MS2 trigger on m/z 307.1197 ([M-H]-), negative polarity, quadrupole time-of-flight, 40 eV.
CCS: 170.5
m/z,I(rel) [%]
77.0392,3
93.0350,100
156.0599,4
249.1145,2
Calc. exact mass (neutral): 308.1273. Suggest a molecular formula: C17H16N4O2. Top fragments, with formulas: 93.0350 C6H5O-. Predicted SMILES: Cn1cnnc1-c1ccccc1NC(=O)COc1ccccc1.
